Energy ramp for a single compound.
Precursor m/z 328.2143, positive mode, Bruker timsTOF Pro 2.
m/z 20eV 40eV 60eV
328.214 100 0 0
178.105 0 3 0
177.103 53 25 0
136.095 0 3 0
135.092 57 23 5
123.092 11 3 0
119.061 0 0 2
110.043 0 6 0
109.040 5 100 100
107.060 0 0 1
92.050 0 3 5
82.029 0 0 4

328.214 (C18H26N5O+) rules the low-energy spectrum, and 109.040 (C5H5N2O+) rules the high-energy one.
Which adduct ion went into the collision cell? [M+H]+. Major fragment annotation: 177.103 C10H13N2O+, 135.092 C8H11N2+, 123.092 C7H11N2+, 109.040 C5H5N2O+. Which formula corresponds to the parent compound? C18H25N5O. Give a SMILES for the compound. Cc1c(C(=O)NCc2ncccc2N(C)C)cnn1C1CCCC1.
